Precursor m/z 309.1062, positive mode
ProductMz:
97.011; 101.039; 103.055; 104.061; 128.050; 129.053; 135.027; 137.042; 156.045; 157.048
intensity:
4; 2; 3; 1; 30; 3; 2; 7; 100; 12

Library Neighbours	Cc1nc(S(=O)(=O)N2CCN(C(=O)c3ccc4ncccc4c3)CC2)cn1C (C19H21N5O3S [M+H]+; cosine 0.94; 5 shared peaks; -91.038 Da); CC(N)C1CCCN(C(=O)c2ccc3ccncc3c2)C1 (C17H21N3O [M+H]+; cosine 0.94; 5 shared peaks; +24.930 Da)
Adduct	[M+H]+
Candidate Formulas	C12H15F3N2O4 (+1.7 ppm), C15H17FN2O2S (-1.8 ppm), C18H16N2OS (+1.9 ppm); 55 CHNOPSFCl formulas within 10 ppm
Formula	C18H16N2OS
Fragments	156.045 C10H6NO+; 137.042 C8H9S+; 128.050 C9H6N+
Smiles	O=C(c1cccc2cccnc12)N1CCCC1c1cccs1
Instrument	Bruker timsTOF Pro 2
Collision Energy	40 eV
Ccs	166.6
